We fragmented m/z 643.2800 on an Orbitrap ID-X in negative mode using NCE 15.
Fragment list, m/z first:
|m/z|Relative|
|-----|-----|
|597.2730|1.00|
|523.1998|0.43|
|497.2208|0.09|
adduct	[M+HCOO]-
neutral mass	598.2825
formula	C31H42N4O6S
neutral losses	CH2O2 (formic acid from the adduct) to 597.2730
name	cIAP1 ligand 1
smiles	CC(C(=O)NC(C(=O)N1CCCC1c1nc(C(=O)c2cccc(O)c2)cs1)C1CCCCC1)N(C)C(=O)OC(C)(C)C
